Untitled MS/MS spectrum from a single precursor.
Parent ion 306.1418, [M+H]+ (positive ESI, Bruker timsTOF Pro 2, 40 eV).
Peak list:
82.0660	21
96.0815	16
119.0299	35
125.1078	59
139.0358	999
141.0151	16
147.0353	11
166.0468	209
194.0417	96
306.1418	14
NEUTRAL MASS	305.1340
PRECURSOR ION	C16H18F2N3O+
FRAGMENTS	194.0417 C10H6F2NO+, 166.0468 C9H6F2N+, 125.1078 C7H13N2+
FORMULA	C16H17F2N3O
RDBE	9
GROUPS	secondary amine, tertiary amine, benzene ring, piperazine, pyrrolidine, aryl fluoride
SMILES	Fc1ccc(-c2nc(CN3CC4CCC(C3)N4)co2)cc1F
NAME	3-{[2-(3,4-difluorophenyl)-1,3-oxazol-4-yl]methyl}-3,8-diazabicyclo[3.2.1]octane
